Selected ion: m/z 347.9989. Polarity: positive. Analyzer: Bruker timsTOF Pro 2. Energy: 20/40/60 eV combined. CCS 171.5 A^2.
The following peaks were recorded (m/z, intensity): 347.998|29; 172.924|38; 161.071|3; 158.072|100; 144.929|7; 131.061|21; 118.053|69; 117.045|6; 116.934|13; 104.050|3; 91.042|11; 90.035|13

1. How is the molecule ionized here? [M+H]+
2. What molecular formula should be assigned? C14H10BrN3O3
3. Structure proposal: CC(=O)Nc1ccccc1-c1noc(-c2coc(Br)c2)n1
